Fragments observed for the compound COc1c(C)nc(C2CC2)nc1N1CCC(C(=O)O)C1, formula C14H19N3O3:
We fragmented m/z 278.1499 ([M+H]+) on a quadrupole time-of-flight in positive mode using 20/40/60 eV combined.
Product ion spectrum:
strong (over 30%):
218.1294, 278.1506
medium (5 to 30%):
149.0715, 150.0791, 176.0834, 189.0907, 190.0981, 191.1065, 263.1264
weak (up to 5%):
80.0496, 94.0652, 121.0764, 133.0766, 134.0698, 135.0564, 164.0930, 175.0870
Collision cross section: 163.7
